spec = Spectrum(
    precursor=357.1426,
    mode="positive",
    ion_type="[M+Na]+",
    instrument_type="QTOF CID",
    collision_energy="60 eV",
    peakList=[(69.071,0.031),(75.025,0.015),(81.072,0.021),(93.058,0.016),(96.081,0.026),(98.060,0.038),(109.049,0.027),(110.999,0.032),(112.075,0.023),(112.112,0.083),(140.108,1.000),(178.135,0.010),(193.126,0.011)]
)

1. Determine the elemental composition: C17H22N2O5
2. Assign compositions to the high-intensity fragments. 140.108 C8H14NO+; 112.112 C7H14N+; 98.060 C5H8NO+; 69.071 C5H9+
3. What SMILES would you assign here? C(COC(=O)c1cccc(NC(=O)OC)c1)N1CCCCCC1=O
